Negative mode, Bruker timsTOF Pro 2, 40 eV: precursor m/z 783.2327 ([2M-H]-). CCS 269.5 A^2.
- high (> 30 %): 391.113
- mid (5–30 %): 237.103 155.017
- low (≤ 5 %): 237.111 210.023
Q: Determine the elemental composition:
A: C22H20N2O3S
Q: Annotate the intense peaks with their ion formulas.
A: 210.023 C9H8NO3S-; 155.017 C7H7O2S-
Q: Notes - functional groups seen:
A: amide, sulfonamide, benzene ring
Q: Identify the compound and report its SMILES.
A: O=C(CNS(=O)(=O)Cc1ccccc1)Nc1ccc2c(c1)Cc1ccccc1-2
